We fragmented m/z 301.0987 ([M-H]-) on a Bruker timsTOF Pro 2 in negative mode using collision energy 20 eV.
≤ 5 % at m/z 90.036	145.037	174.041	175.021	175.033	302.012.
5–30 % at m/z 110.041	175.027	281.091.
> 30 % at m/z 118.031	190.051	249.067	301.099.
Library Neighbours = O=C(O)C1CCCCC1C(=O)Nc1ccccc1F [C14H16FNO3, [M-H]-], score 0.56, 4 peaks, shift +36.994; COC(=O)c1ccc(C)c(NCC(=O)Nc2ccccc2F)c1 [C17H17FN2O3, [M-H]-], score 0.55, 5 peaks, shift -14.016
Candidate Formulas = C19H14N2O2 (+1.5 ppm), C11H24ClFN2S2 (+2.1 ppm), C16H15FN2O3 (-2.3 ppm), C9H20FN2O6P (+5.5 ppm), C12H19FN4S2 (+8.1 ppm); 49 CHNOPSFCl formulas within 10 ppm
Formula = C16H15FN2O3
Fragments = 249.067 C15H9N2O2-, 190.051 C10H8NO3-, 110.041 C6H5FN-
Smiles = C(=O)(CNC(=O)c1ccccc1OC)Nc1ccccc1F
